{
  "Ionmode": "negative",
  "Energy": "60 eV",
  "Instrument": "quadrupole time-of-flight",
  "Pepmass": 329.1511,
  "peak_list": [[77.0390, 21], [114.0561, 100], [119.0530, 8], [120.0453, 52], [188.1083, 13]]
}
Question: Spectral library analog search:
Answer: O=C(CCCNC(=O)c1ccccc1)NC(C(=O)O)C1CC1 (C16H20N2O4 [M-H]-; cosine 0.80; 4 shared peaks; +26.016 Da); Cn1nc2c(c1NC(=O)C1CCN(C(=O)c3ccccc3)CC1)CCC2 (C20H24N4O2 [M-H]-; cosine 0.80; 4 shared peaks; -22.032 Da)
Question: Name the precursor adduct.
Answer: [M-H]-
Question: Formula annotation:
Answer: C18H22N2O4
Question: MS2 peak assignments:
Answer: 120.0453 C7H6NO-, 114.0561 C5H8NO2-, 77.0390 C6H5-
Question: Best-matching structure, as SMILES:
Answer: O=C(NCC1(C(=O)O)CC1)C1CCN(C(=O)c2ccccc2)CC1
Question: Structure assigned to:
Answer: 1-{[(1-benzoylpiperidin-4-yl)formamido]methyl}cyclopropane-1-carboxylic acid
